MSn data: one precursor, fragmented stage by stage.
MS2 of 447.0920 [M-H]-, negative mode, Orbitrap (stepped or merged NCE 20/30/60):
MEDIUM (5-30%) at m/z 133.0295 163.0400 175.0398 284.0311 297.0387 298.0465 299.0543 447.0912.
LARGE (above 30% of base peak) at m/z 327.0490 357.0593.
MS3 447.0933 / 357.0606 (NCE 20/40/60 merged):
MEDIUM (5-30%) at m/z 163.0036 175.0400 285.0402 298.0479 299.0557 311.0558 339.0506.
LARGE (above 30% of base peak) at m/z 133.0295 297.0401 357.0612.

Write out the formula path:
C21H19O11-, minus C3H6O3 gives C18H13O8-
FORMULA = C21H20O11
SMILES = O=c1cc(-c2ccc(O)c(O)c2)oc2c(C3OC(CO)C(O)C(O)C3O)c(O)cc(O)c12
NAME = Orientin
REPORTED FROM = Passiflora incarnata, Vitex polygama, Trollius chinensis, Retama sphaerocarpa and 89 more
